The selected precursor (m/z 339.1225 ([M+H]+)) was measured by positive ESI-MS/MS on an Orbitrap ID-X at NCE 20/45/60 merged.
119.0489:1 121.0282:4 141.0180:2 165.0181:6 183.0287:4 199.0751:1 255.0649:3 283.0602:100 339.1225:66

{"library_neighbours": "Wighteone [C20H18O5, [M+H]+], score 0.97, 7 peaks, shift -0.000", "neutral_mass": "338.1154", "candidate_formulas": "C20H18O5 (-0.6 ppm), C8H18F4N6O2S (+1.2 ppm), C11H20F2N6S2 (-2.0 ppm); 41 CHNOPSFCl formulas within 5 ppm", "formula": "C20H18O5", "class": "Isoflavonoids", "np_class": "Shikimates and Phenylpropanoids; Isoflavonoids", "groups": "phenol; benzene ring", "smiles": "Oc1c2c(cc3occ(-c4ccc(O)cc4)c(=O)c13)OC(C)(C)CC2", "name": "Dihydroalpinumisoflavone", "reported_from": "Erythrina variegata"}
